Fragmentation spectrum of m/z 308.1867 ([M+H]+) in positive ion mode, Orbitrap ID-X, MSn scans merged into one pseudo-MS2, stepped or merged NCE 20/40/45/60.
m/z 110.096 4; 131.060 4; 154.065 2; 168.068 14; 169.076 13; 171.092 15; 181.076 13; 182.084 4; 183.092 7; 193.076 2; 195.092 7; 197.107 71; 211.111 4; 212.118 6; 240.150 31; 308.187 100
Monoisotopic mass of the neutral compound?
307.1797
State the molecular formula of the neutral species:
C18H21N5
Key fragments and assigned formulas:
240.150 C15H18N3+, 197.107 C13H13N2+, 195.092 C13H11N2+, 183.092 C12H11N2+, 181.076 C12H9N2+, 171.092 C11H11N2+, 169.076 C11H9N2+, 168.068 C11H8N2+
Structure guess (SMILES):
C(Cn1cccn1)N1CCC(c2ccc3cccnc3n2)CC1
